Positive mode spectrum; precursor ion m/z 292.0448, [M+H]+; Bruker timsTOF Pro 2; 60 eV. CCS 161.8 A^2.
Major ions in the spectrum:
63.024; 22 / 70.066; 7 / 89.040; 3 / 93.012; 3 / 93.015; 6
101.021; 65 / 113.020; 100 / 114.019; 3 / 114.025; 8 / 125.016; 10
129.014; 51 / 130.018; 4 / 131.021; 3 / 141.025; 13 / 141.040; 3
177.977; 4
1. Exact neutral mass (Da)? 291.0377
2. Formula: C11H11F2NO4S
3. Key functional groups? carboxylic acid, sulfonamide, benzene ring, pyrrolidine, aryl fluoride
4. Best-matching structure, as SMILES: O=C(O)C1CCCN1S(=O)(=O)c1c(F)cccc1F
